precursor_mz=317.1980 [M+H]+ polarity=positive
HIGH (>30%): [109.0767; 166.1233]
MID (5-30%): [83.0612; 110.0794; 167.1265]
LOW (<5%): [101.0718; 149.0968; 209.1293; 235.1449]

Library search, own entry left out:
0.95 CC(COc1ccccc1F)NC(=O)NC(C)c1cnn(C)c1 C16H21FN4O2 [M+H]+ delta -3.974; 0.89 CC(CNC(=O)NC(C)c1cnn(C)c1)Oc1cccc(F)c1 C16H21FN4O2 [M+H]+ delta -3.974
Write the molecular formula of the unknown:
C17H24N4O2
PRECURSOR_FORMULA:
C17H25N4O2+
Write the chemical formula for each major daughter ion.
235.1449 C13H19N2O2+; 166.1233 C10H16NO+; 149.0968 C10H13O+; 109.0767 C6H9N2+; 83.0612 C4H7N2+
Structure, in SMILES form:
Cc1ccc(OCC(C)NC(=O)NC(C)c2cnn(C)c2)cc1
Instrument:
Bruker timsTOF Pro 2
Energy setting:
20 eV
Collision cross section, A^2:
180.8
